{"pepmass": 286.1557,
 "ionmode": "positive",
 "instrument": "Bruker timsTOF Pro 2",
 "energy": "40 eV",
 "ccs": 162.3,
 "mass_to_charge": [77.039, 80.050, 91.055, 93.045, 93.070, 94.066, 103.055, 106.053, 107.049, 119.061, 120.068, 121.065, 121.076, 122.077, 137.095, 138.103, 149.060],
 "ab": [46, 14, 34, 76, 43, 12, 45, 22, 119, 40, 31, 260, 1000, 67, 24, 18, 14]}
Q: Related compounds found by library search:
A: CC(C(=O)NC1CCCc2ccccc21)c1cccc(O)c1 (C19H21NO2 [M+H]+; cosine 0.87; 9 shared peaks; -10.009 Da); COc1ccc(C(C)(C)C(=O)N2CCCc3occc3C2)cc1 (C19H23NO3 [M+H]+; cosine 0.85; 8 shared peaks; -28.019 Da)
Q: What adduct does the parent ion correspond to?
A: [M+H]+
Q: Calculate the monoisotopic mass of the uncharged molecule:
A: 285.1477
Q: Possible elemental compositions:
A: C9H19N9S (0.0 ppm), C16H19N3O2 (+2.4 ppm), C14H24NO3P (-3.4 ppm), C11H20ClN7 (+5.4 ppm); 20 CHNOPSFCl formulas within 10 ppm
Q: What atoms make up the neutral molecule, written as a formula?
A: C16H19N3O2
Q: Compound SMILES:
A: Cc1nccnc1C(C)NC(=O)CCc1cccc(O)c1
Q: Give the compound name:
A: 3-(3-hydroxyphenyl)-N-[(1S)-1-(3-methylpyrazin-2-yl)ethyl]propanamide
